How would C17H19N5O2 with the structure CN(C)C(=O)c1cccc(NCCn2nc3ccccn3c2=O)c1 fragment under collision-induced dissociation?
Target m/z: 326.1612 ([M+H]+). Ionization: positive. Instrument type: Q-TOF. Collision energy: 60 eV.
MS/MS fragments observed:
[66.0338,51]
[72.0444,129]
[78.0337,457]
[91.0546,310]
[92.0498,51]
[93.0451,999]
[104.0496,105]
[105.0572,112]
[107.0608,183]
[117.0579,409]
[118.0651,284]
[119.0624,226]
[121.0398,63]
[134.0715,111]
[136.0518,139]
[154.0654,170]
[162.0668,707]
[181.0770,92]
[182.0780,71]
[183.0840,72]
